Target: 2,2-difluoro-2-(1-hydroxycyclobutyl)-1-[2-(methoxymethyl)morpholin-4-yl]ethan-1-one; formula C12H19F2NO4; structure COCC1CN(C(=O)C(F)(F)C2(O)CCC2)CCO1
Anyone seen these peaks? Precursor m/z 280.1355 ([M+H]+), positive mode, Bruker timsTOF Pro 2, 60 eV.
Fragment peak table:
65.040	10
75.004	28
77.020	50
77.040	58
78.034	9
79.055	14
80.051	16
83.030	100
84.038	6
91.055	8
94.065	7
95.030	9
97.046	20
98.041	8
103.037	26
109.045	16
110.041	7
111.049	28
112.056	6
118.066	8
